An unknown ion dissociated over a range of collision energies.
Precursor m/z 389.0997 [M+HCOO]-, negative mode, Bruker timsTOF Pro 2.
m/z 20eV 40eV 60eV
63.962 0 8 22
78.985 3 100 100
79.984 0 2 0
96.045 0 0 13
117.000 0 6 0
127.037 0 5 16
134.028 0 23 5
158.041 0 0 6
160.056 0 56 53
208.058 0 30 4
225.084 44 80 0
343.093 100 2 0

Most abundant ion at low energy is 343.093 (C15H17F2N2O3S-); at high energy it is 78.985 (CH3O2S-).
1. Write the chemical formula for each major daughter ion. 343.093 C15H17F2N2O3S-, 225.084 C11H11F2N2O-, 208.058 C11H8F2NO-, 160.056 C10H7FN-, 134.028 C4H8NO2S-, 127.037 C7H5F2-, 96.045 C5H6NO-, 78.985 CH3O2S-
2. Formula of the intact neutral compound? C15H18F2N2O3S
3. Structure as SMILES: c1(F)cc(F)c2c(c1)C(NC(=O)NC1CCS(=O)(=O)C1)CCC2
